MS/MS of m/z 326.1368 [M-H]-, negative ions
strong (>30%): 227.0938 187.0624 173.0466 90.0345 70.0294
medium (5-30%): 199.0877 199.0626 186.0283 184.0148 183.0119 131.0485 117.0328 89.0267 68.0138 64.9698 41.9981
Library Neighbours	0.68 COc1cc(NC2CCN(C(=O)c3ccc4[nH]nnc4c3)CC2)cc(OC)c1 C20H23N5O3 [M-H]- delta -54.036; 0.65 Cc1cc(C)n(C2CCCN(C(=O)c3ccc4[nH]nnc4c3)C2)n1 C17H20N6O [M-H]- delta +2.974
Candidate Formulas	C15H17N7O2 (-0.9 ppm), C20H19F2NO (+1.9 ppm), C14H21N3O6 (+3.2 ppm); 20 CHNOPSFCl formulas within 5 ppm
Formula	C15H17N7O2
Precursor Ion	C15H16N7O2-
Fragments	227.0938 C12H11N4O-; 173.0466 C8H5N4O-; 70.0294 C3H4NO-
Diagnostic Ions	41.9981 = cyanate
Groups	amide; alcohol; benzene ring; piperidine
Smiles	O=C(c1ccc2n[nH]nc2c1)N1CCCC(n2cc(CO)nn2)C1
Instrument	Orbitrap ID-X
Collision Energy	60% (normalized)
